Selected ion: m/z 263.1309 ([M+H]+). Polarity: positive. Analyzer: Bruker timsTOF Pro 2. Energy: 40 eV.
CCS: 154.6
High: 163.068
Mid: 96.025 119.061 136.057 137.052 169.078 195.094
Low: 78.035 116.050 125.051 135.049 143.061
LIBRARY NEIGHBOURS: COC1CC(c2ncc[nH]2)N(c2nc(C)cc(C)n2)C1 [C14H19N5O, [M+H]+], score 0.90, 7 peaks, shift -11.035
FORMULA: C13H15FN4O
FRAGMENTS: 169.078 C8H10FN2O+, 163.068 C9H8FN2+, 137.052 C7H6FN2+, 136.057 C8H7FN+, 96.025 C5H3FN+
SMILES: COC1CC(c2ncc[nH]2)N(c2ncccc2F)C1
